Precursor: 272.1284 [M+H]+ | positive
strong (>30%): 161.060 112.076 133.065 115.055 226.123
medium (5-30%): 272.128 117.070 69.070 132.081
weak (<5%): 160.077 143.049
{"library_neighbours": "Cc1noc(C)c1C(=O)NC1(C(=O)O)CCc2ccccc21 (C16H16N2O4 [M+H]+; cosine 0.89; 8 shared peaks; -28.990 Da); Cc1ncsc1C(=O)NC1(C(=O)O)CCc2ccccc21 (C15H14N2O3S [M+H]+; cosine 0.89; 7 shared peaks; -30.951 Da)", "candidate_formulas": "C16H17NO3 (+1.0 ppm), C8H21N3O5S (+3.4 ppm), C11H17F4NO2 (+5.8 ppm); 21 CHNOPSFCl formulas within 10 ppm", "formula": "C16H17NO3", "neutral_losses": "CH2O2 (formic acid (or H2O + CO)) to 226.123", "rdbe": "9", "groups": "carboxylic acid; amide; benzene ring", "smiles": "O=C(NC1CC(C(=O)O)c2ccccc21)C1CC=CC1", "instrument": "Bruker timsTOF Pro 2", "collision_energy": "20 eV", "ccs": "159.8"}
